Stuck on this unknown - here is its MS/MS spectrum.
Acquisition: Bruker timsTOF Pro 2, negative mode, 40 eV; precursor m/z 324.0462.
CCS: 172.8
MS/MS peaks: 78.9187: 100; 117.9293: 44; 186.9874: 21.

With [M-H]- as the ion type, we get M = 324.0462 + 1.0073 = 325.0535.
Elemental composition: C12H16BrN5O, -1.1 ppm, RDBE 7.
Fragment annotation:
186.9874 C6H8BrN2-, loss of C6H7N3O
78.9187 Br-, loss of C12H15N5O; bromide
Structural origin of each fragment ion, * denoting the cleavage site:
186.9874 *c1[nH]nc(C(C)C)c1Br
The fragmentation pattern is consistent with CCn1cc(NC(=O)c2[nH]nc(C(C)C)c2Br)cn1, formula C12H16BrN5O.
